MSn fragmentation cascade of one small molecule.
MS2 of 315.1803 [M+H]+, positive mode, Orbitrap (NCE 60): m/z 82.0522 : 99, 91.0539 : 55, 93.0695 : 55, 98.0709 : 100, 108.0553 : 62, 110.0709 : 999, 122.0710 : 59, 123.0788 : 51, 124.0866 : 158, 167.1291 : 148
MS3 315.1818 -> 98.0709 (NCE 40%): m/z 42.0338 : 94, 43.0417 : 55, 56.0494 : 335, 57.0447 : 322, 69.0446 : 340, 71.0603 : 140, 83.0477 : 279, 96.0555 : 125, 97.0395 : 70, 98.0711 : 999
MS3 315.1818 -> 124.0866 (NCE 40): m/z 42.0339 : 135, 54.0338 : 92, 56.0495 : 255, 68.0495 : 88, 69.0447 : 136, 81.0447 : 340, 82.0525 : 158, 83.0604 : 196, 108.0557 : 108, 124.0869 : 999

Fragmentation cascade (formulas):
C17H23N4O2+ -(C13H15NO2)-> C4H8N3+
C17H23N4O2+ -(C11H13NO2)-> C6H10N3+
Formula: C17H22N4O2
Smiles: Cc1ccc(OCC(=O)N2CCN(c3nccn3C)CC2)cc1
